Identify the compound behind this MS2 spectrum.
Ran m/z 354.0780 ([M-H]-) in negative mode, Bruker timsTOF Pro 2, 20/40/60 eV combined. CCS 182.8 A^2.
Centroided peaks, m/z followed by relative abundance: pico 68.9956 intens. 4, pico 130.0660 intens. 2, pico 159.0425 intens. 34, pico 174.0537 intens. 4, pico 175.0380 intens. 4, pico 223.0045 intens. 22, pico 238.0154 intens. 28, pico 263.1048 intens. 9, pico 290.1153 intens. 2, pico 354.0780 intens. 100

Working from [M-H]-: M = 354.0780 + 1.0073 = 355.0853 Da.
Elemental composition C17H16F3NO2S (-0.3 ppm, RDBE 9), picked from 111 formulas within 10 ppm.
The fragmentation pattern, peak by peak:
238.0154 C8H7F3NO2S-, loss of C9H8
223.0045 C8H6F3O2S-, loss of C9H9N
159.0425 C8H6F3-, loss of C9H9NO2S
68.9956 CF3-, loss of C16H15NO2S
Portions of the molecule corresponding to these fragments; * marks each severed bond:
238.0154 *NS(=O)(=O)c1ccc(CC(F)(F)F)cc1
223.0045 *S(=O)(=O)c1ccc(CC(F)(F)F)cc1
159.0425 *c1ccc(CC(F)(F)F)cc1
68.9956 *C(F)(F)F
The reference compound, O=S(=O)(NCC1Cc2ccccc21)c1ccc(CC(F)(F)F)cc1, has the formula C17H16F3NO2S.
Mirror-image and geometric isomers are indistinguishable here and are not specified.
